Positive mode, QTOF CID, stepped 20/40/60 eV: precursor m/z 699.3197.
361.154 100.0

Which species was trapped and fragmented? [2M+Na]+
Which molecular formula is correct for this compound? C17H23FN2O4
